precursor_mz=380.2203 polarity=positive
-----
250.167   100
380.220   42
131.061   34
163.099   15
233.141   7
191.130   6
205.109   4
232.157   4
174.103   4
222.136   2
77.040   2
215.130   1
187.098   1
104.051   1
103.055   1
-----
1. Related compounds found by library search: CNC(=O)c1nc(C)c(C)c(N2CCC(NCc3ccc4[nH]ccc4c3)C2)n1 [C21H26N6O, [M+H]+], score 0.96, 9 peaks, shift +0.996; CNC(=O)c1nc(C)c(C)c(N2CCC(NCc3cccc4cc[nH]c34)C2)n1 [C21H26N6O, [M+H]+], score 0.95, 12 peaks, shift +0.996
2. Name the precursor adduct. [M+H]+
3. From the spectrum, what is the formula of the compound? C20H25N7O
4. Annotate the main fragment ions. 250.167 C12H20N5O+; 233.141 C12H17N4O+; 191.130 C10H15N4+; 163.099 C8H11N4+; 131.061 C8H7N2+
5. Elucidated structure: CNC(=O)c1nc(C)c(C)c(N2CCC(NCc3cccc4cn[nH]c34)C2)n1
6. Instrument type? Bruker timsTOF Pro 2
7. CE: stepped 20/40/60 eV
8. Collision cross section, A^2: 192.5
